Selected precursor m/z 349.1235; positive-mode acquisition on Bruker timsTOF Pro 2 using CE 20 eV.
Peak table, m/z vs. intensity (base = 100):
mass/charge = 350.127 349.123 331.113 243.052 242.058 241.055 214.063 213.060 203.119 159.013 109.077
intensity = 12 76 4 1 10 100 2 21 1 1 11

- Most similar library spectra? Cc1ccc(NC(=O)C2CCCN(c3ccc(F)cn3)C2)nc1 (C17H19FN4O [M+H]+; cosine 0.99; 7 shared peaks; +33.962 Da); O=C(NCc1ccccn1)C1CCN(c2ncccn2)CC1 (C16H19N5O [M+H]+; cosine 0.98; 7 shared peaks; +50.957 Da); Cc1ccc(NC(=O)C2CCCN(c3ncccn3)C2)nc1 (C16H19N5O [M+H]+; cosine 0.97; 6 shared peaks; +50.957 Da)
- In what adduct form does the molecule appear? [M+H]+
- MONOISOTOPIC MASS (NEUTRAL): 348.1153
- MolecularFormula: C17H18ClFN4O
- Key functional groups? amide, pyridine, piperidine, aryl fluoride, aryl chloride
- Elucidated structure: Cc1ccc(NC(=O)C2CCCN(c3ncc(Cl)cc3F)C2)nc1
